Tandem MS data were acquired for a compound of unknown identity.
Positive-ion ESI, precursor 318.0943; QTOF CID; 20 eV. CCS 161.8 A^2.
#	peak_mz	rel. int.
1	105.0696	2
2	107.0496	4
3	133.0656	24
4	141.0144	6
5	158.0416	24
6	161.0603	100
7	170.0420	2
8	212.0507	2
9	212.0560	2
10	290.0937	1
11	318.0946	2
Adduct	[M+H-CH3OH]+
Formula	C18H17F2NO4
Smiles	c1cc(CC(CNC(=O)c2c(F)cccc2F)C(=O)OC)ccc1O
